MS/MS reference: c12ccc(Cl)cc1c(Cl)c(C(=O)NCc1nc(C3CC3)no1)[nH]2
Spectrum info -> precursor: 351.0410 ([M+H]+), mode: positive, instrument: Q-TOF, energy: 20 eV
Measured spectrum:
strong (>30%): 211.9672 [C9H4Cl2NO+]
medium (5-30%): 351.0403 [C15H13Cl2N4O2+] 240.9932 [C10H7Cl2N2O+] 166.0618 [C7H8N3O2+]
weak (<5%): 109.0399 [C5H5N2O+]
CCS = 182.7
